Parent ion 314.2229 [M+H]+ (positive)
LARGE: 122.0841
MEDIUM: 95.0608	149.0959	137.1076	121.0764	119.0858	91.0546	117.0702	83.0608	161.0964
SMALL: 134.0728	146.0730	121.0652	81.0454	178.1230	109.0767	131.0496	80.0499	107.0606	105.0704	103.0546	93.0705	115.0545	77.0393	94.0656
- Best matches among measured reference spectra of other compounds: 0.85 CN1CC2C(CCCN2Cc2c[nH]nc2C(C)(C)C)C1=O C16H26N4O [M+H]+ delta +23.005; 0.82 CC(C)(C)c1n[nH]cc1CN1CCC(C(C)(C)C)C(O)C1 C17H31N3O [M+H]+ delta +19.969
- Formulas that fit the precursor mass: C19H27N3O (+0.7 ppm), C14H27F4N3 (+4.8 ppm), C12H24FN9 (+5.6 ppm), C11H28FN5O4 (+9.9 ppm); 11 CHNOPSFCl formulas within 10 ppm
- What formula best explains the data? C19H27N3O
- SMILES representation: C(c1c[nH]nc1C(C)(C)C)N1CCc2cccc(OC)c2CC1
- Instrument: Bruker timsTOF Pro 2
- Collision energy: 60 eV
- CCS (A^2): 175.8
